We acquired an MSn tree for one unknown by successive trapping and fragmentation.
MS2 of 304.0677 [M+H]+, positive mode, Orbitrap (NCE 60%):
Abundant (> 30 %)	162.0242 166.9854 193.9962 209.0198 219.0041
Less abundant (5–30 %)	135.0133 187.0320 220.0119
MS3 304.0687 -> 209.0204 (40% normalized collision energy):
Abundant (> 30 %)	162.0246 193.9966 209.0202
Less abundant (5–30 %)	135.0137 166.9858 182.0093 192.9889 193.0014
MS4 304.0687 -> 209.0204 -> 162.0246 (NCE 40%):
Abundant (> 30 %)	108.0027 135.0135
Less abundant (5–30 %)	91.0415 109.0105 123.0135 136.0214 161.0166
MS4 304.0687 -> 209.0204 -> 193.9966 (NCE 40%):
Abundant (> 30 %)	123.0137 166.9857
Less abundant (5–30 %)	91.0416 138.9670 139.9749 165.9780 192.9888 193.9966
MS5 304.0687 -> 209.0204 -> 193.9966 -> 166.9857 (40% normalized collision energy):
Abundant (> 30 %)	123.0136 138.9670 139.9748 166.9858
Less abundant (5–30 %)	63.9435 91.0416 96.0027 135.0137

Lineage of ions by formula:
C13H14N5S2+ -(C4H5N3)-> C9H9N2S2+ -(CH3S)-> C8H6N2S+
C13H14N5S2+ -(C4H5N3)-> C9H9N2S2+ -(CH3)-> C8H6N2S2+ -(CHN)-> C7H5NS2+
1. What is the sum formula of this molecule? C13H13N5S2
2. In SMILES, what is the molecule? c12nc(N3CC(n4nccn4)C3)sc1cccc2SC
